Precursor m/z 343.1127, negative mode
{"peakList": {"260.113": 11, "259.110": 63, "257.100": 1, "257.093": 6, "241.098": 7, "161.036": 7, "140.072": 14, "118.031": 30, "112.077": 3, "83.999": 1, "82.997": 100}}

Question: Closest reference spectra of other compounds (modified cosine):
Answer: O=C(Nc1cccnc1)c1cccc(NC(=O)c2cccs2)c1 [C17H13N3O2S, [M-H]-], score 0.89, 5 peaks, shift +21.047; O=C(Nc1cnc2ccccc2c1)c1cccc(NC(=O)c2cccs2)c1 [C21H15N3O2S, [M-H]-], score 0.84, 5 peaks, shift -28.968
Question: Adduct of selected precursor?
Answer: [M-H]-
Question: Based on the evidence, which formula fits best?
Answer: C18H20N2O3S
Question: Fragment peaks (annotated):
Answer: 259.110 C14H15N2O3-; 241.098 C14H13N2O2-; 161.036 C8H5N2O2-; 140.072 C7H10NO2-; 118.031 C7H4NO-; 112.077 C6H10NO-; 82.997 C4H3S-
Question: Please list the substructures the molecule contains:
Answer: amide; alcohol; benzene ring; thiophene
Question: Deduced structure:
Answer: O=C(NC1CCC(O)CC1)c1cccc(NC(=O)c2cccs2)c1
Question: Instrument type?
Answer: Bruker timsTOF Pro 2
Question: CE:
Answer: 40 eV
Question: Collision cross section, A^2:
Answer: 191.9
